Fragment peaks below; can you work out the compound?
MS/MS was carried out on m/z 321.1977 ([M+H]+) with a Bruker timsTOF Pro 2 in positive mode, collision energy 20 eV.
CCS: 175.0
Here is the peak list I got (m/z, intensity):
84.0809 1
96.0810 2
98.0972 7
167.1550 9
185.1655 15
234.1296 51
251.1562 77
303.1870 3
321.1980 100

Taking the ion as [M+H]+, the neutral mass is 321.1977 - 1.0073 = 320.1904 Da.
Formula: C18H25FN2O2, +1.3 ppm, RDBE 7 (one of 18 candidates at 10 ppm).
How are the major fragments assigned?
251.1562 C14H20FN2O+, loss of C4H6O
234.1296 C14H17FNO+, loss of C4H9NO
185.1655 C10H21N2O+, loss of C8H5FO
167.1550 C10H19N2+, loss of C8H7FO2
98.0972 C6H12N+, loss of C12H14FNO2
Q: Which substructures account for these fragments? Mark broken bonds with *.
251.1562 *NCC1CCCN(C(=O)Cc2cccc(F)c2)C1
234.1296 *CC1CCCN(C(=O)Cc2cccc(F)c2)C1
185.1655 *N1CCCC(CNC(=O)C(C)C)C1
98.0972 *CC1CCCN(*)C1
Identified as N-({1-[2-(3-fluorophenyl)acetyl]piperidin-3-yl}methyl)-2-methylpropanamide (C18H25FN2O2); SMILES: CC(C)C(=O)NCC1CCCN(C(=O)Cc2cccc(F)c2)C1
